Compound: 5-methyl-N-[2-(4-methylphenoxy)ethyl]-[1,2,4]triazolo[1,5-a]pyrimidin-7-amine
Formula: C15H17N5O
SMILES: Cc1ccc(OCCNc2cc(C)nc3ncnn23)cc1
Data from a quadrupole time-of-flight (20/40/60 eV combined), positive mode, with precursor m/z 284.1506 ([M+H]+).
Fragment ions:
M/Z | relative abundance
:-: | :-:
284.1514 | 1000
149.0702 | 660
122.0591 | 440
109.0512 | 137
176.0935 | 123
108.0433 | 109
91.0544 | 95
121.0512 | 34
84.0433 | 32
83.0478 | 27
135.0810 | 26
95.0480 | 25
108.0558 | 24
115.0547 | 20
